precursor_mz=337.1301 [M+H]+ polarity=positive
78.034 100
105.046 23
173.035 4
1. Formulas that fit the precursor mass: C13H19F3N4OS (-1.0 ppm), C18H16N4O3 (+1.7 ppm), C14H21FO8 (+2.3 ppm); 68 CHNOPSFCl formulas within 10 ppm
2. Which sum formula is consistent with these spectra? C18H16N4O3
3. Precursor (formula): C18H17N4O3+
4. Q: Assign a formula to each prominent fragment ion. 173.035 C9H5N2O2+
5. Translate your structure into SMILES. c12ccccn1c(=O)c(C(=O)Nc1cccc(C(=O)N(C)C)c1)cn2
6. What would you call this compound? N-[3-(dimethylcarbamoyl)phenyl]-4-oxo-4H-pyrido[1,2-a]pyrimidine-3-carboxamide
7. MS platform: Bruker timsTOF Pro 2
8. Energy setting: 60 eV
9. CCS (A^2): 182.7
